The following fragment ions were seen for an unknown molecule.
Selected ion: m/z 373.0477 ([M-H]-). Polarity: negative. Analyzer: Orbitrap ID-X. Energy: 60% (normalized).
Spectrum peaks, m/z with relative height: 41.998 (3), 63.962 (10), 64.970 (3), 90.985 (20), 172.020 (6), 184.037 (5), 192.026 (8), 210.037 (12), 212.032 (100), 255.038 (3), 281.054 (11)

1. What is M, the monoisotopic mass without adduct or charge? 374.0548
2. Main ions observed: 281.054 C13H8F3N2O2-, 184.037 C9H5F3N-, 90.985 C2H3O2S-, 63.962 O2S-, 41.998 CNO-
3. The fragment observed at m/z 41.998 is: CNO-
4. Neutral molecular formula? C15H13F3N2O4S
5. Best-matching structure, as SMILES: O=C(c1cc2cccc(C(F)(F)F)c2[nH]c1=O)N1CCS(=O)(=O)CC1
